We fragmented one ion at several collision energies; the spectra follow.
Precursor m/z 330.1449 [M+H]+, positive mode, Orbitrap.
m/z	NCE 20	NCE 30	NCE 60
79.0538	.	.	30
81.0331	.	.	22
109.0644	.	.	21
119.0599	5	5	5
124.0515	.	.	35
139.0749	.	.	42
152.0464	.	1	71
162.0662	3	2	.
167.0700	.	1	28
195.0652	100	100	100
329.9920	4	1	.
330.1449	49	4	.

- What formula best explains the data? C17H19N3O4
- 2D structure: COc1cc(C(=O)NN=C(C)c2cccnc2)cc(OC)c1OC
